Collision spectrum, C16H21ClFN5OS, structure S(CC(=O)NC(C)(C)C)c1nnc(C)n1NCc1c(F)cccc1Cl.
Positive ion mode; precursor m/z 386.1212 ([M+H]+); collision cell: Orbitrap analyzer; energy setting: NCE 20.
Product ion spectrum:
<5%: 229.1110
5-30%: 156.0221 [C5H6N3OS+], 173.0490 [C5H9N4OS+], 330.0576
>30%: 313.0318 [C12H11ClFN4OS+], 386.1210 [C16H22ClFN5OS+]
